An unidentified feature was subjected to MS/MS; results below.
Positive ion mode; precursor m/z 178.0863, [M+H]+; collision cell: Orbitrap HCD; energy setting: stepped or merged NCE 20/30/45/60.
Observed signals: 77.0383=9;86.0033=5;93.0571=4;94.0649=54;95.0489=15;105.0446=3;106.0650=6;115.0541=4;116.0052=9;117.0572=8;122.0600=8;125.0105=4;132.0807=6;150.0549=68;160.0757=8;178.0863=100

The [M+H]+ assignment implies a neutral mass of 178.0863 - 1.0073 = 177.0790 Da.
One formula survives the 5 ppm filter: C10H11NO2, +0.3 ppm off, RDBE 6.
The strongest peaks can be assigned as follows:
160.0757 C10H10NO+, loss of water (H2O)
150.0549 C8H8NO2+, loss of ethylene (C2H4)
132.0807 C9H10N+, loss of formic acid (or H2O + CO) (CH2O2)
122.0600 C7H8NO+, loss of C3H4O
117.0572 C8H7N+, loss of C2H5O2
106.0650 C7H8N+, loss of C3H4O2
95.0489 C6H7O+, loss of C4H5NO
94.0649 C6H8N+, loss of C4H4O2
77.0383 C6H5+, loss of C4H7NO2; phenyl
In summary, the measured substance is O=C(O)c1cccc2c1CCCN2, of composition C10H11NO2.
